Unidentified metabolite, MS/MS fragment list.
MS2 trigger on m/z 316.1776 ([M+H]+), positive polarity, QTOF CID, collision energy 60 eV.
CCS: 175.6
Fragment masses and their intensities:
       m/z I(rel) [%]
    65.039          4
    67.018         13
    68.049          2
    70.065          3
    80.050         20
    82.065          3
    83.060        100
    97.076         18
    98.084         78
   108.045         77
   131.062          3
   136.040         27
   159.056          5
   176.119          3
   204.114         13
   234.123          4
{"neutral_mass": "315.1695", "precursor_ion": "C16H22N5O2+", "formula": "C16H21N5O2", "rdbe": "9", "groups": "amide, phenol, tertiary amine, pyridine, piperazine, imidazole", "smiles": "Cc1cc(C(=O)N2CCN(C)C(c3nccn3C)C2)cc(O)n1"}
